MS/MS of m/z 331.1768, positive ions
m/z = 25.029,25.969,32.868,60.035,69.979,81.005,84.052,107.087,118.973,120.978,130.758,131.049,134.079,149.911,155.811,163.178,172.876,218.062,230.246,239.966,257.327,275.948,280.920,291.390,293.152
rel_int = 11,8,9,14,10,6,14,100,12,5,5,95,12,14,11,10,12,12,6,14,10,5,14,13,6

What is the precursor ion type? [M+H]+
Possible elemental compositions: C17H22N4O3 (+1.0 ppm), C12H25F3N4OS (-1.8 ppm), C13H18N10O (+9.1 ppm); 41 CHNOPSFCl formulas within 10 ppm
Best-fit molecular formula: C17H22N4O3
Single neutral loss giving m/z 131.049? C8H16N4O2
Annotation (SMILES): o1nc(CC)nc1-c1ccc(CCNC(=O)N2CCOCC2)cc1
Give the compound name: N-{2-[4-(3-ethyl-1,2,4-oxadiazol-5-yl)phenyl]ethyl}morpholine-4-carboxamide
Instrument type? Bruker timsTOF Pro 2
Energy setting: stepped 20/40/60 eV
Collision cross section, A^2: 200.8
